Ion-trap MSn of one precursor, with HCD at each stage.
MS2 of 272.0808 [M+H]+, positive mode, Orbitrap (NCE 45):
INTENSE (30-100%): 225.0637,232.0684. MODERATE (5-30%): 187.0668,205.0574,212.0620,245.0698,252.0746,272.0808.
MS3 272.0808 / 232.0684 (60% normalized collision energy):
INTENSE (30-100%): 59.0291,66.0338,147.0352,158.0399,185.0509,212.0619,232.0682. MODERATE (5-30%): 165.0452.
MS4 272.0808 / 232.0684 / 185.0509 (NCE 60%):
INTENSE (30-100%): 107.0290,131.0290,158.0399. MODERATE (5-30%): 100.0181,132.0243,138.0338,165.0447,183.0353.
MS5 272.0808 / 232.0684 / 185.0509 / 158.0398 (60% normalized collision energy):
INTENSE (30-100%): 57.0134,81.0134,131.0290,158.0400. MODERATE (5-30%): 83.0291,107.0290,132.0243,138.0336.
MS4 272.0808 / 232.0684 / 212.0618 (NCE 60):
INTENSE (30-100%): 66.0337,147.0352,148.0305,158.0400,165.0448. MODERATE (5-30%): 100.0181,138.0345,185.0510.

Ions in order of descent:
C12H10F4N3+, minus F2H2 gives C12H8F2N3+, minus CH2FN gives C11H6FN2+, minus CHN gives C10H5FN+
C12H10F4N3+, minus F2H2 gives C12H8F2N3+, minus FH gives C12H7FN3+
1. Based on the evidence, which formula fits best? C12H9F4N3
2. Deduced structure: Fc1ccc2ncnc(NC3CC3C(F)(F)F)c2c1
